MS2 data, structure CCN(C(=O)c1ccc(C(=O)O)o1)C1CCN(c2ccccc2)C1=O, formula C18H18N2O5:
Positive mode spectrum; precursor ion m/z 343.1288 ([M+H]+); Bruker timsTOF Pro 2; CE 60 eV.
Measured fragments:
(77.0394, 22%) "C6H5+";(79.0550, 10%) "C6H7+";(95.0134, 29%) "C5H3O2+";(104.0496, 4%) "C7H6N+";(106.0656, 100%) "C7H8N+";(117.0578, 5%) "C8H7N+";(130.0658, 3%) "C9H8N+";(132.0447, 2%) "C8H6NO+";(132.0818, 4%) "C9H10N+";(139.0030, 52%) "C6H3O4+"
